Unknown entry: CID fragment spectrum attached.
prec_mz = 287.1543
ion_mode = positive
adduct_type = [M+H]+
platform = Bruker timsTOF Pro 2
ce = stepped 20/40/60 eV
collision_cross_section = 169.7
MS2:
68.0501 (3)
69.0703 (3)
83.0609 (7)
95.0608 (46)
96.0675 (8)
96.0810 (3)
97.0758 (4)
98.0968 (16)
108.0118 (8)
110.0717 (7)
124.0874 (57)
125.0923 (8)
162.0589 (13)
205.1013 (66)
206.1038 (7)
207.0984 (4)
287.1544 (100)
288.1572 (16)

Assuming [M+H]+, subtracting the adduct gives 287.1543 - 1.0073 = 286.1470 Da for the neutral.
formula_candidates=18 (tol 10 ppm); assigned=C12H22N4O2S; error=+2.4 ppm; rdbe=4
Fragment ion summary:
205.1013 C8H17N2O2S+, loss of C4H6N2
162.0589 C6H12NO2S+, loss of C6H11N3
124.0874 C6H10N3+, loss of C6H13NO2S
110.0717 C5H8N3+, loss of C7H15NO2S
108.0118 C2H6NO2S+, loss of C10H17N3
98.0968 C6H12N+, loss of C6H11N3O2S
97.0758 C5H9N2+, loss of C7H14N2O2S
95.0608 C5H7N2+, loss of C7H16N2O2S
83.0609 C4H7N2+, loss of C8H16N2O2S
Each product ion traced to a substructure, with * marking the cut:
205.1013 *CN(C)S(=O)(=O)N1CCCC(C)C1
162.0589 *S(=O)(=O)N1CCCC(C)C1
124.0874 *N(C)Cc1cnn(C)c1
108.0118 *CN(C)S(*)(=O)=O
Here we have N,3-dimethyl-N-[(1-methyl-1H-pyrazol-4-yl)methyl]piperidine-1-sulfonamide, C12H22N4O2S, whose SMILES is O=S(=O)(N(C)Cc1cnn(C)c1)N1CCCC(C)C1.
